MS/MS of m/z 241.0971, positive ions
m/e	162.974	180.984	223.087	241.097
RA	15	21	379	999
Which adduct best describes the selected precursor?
[M+H]+
State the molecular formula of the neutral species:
C14H12N2O2
What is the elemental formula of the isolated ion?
C14H13N2O2+
How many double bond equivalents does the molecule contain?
10
Is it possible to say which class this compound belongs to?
Alkaloids and derivatives > Harmala alkaloids
Origin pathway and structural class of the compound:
Alkaloids > Tryptophan alkaloids
In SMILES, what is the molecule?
O=C(O)CCc1nccc2c1[nH]c1ccccc12
Which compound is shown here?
3-(9H-pyrido(3,4-b)indol-1-yl)propanoic acid
Which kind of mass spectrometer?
Orbitrap ID-X
Collision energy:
NCE 20
